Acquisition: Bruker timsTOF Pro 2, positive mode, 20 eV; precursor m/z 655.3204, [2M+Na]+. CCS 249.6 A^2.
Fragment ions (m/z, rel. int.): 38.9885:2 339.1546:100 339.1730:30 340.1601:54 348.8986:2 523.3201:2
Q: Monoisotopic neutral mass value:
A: 316.1648
Q: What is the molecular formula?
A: C15H20N6O2
Q: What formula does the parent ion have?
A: C30H40N12NaO4+
Q: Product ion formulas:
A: 339.1546 C15H20N6NaO2+
